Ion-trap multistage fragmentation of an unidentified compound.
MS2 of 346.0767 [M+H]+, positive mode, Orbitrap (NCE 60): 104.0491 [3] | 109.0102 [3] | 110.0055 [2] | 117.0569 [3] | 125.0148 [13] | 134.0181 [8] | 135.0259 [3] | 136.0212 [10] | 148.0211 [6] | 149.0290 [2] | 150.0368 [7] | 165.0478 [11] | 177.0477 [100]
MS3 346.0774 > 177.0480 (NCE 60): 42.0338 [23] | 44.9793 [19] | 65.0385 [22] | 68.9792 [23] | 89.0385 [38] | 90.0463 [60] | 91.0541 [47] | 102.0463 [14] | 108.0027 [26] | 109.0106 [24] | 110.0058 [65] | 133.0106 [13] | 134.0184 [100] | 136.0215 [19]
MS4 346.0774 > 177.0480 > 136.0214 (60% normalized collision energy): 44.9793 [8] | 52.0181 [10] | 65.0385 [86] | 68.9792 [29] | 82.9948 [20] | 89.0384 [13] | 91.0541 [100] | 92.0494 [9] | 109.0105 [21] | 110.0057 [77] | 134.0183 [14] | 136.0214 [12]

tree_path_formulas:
C17H17ClN3OS+ -(C8H8ClNO)-> C9H9N2S+ -(C2H3N)-> C7H6NS+
Suggest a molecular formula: C17H16ClN3OS
Structure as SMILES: Cn1nc(-c2cccs2)cc1CNC(=O)Cc1ccccc1Cl
